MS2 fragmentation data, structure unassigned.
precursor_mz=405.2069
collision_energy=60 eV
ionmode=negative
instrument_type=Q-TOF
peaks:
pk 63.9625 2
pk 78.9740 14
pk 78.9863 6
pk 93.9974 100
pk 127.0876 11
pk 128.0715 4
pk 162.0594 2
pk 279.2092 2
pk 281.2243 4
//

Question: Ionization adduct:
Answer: [M+HCOO]-
Question: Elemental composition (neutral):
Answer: C17H32N2O4S
Question: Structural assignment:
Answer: CC1CC(C)(C)CC(CO)(NC(=O)C2CCN(S(C)(=O)=O)CC2)C1
